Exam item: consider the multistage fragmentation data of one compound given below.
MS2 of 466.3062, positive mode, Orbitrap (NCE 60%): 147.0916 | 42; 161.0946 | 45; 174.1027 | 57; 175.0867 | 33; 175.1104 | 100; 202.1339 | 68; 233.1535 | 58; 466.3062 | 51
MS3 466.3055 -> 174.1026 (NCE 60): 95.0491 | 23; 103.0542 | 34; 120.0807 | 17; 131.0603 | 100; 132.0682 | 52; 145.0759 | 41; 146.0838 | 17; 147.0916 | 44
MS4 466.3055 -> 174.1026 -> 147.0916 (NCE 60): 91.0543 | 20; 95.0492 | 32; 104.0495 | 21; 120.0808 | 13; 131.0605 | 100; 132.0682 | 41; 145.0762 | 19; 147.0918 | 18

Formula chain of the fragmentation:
C28H40N3O3+ -(C18H28O3)-> C10H12N3+ -(CHN)-> C9H11N2+
adduct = [M+H]+
formula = C28H39N3O3
class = Organooxygen compounds / Carbonyl compounds
smiles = Cc1cc2nc(NCCCO)n(CC(=O)c3cc(C(C)(C)C)c(O)c(C(C)(C)C)c3)c2cc1C
